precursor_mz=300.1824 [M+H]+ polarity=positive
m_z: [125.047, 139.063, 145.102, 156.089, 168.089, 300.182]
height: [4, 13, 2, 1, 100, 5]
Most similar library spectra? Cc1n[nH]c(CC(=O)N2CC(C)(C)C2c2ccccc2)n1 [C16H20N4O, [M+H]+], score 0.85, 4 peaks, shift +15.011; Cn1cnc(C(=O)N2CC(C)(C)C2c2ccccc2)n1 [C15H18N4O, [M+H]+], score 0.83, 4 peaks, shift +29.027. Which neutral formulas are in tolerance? C16H21N5O (+1.7 ppm), C16H29NS2 (+3.3 ppm), C12H27ClFN3O2 (-8.2 ppm); 17 CHNOPSFCl formulas within 10 ppm. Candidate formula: C16H21N5O. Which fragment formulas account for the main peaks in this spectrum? 168.089 C6H10N5O+, 139.063 C5H7N4O+, 125.047 C4H5N4O+. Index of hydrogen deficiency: 9. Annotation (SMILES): n1(CCN)cc(C(=O)N2CC(C)(C)C2c2ccccc2)nn1. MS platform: Bruker timsTOF Pro 2. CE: 20 eV. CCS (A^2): 173.1.
